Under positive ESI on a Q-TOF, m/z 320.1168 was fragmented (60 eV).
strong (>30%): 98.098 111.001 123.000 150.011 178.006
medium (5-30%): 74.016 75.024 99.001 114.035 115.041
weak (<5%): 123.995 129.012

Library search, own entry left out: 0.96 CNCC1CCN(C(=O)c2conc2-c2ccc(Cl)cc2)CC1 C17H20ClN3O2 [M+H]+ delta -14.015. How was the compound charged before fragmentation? [M+H]+. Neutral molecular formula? C16H18ClN3O2. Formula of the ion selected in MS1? C16H19ClN3O2+. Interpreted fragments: 150.011 C8H5ClN+; 111.001 C6H4Cl+; 98.098 C6H12N+. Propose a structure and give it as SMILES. NCC1CCN(C(=O)c2conc2-c2ccc(Cl)cc2)CC1.
